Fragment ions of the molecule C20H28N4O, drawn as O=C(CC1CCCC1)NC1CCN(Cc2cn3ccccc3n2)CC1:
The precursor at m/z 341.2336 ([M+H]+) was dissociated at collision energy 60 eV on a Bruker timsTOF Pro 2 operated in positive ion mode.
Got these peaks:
78.034 : 10 C5H4N+; 105.045 : 54 C6H5N2+; 131.061 : 100 C8H7N2+
